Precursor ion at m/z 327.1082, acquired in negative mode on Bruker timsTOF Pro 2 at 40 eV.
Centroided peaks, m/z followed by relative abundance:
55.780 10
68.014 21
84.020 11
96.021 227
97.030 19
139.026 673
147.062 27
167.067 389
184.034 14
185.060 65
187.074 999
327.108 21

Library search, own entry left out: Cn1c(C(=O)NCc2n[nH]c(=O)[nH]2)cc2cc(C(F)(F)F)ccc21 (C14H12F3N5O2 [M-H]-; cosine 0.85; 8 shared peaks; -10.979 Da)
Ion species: [M-H]-
Uncharged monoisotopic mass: 328.1147
Formula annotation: C14H15F3N4O2
Assign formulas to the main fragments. 187.074 C10H10F3-, 167.067 C10H9F2-, 139.026 C4H3N4O2-
Degrees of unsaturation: 8
Annotated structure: CC(C)(C(=O)NCc1n[nH]c(=O)[nH]1)c1cccc(C(F)(F)F)c1
